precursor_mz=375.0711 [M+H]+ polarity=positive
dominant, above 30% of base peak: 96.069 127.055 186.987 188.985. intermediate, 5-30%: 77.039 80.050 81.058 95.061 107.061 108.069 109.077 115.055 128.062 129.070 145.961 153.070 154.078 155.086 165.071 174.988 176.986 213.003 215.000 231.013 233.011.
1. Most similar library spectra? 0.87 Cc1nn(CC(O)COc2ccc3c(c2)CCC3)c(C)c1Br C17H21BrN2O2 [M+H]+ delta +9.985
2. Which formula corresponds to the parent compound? C18H19BrN2O2
3. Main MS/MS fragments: 231.013 C8H12BrN2O+; 186.987 C6H8BrN2+; 174.988 C5H8BrN2+; 128.062 C10H8+; 127.055 C10H7+; 115.055 C9H7+; 96.069 C5H8N2+; 95.061 C5H7N2+
4. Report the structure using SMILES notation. Cc1nn(CC(O)COc2ccc3ccccc3c2)c(C)c1Br
5. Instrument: Bruker timsTOF Pro 2
6. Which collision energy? 60 eV
7. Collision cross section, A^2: 180.3
